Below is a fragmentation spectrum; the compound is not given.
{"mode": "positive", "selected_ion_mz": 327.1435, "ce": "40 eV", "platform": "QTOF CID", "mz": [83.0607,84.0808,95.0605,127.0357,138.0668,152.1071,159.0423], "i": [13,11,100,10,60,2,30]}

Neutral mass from [M+H]+: 327.1435 - 1.0073 = 326.1362 Da.
46 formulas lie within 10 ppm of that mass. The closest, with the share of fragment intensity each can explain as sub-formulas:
C10H15FN10O2 -0.4 ppm, 100%
C15H17F3N4O +2.4 ppm, 100%
C13H14N10O +3.1 ppm, 100%
C17H18N4O3 -5.1 ppm, 100%
C8H14F4N10 +7.1 ppm, 100%
Fragments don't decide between C15H17F3N4O and C13H14N10O here. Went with C15H17F3N4O (+2.4 ppm, RDBE 8).
Assigned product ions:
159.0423 C8H6F3+, loss of C7H12N4O
138.0668 C6H8N3O+, loss of C9H10F3N
127.0357 C7H5F2+, loss of C8H13FN4O
95.0605 C5H7N2+, loss of C10H11F3N2O
83.0607 C4H7N2+, loss of C11H11F3N2O
These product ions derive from CN(Cc1ccc(C(F)(F)F)cc1)C(=O)NCc1cnn(C)c1, molecular formula C15H17F3N4O.
Isomeric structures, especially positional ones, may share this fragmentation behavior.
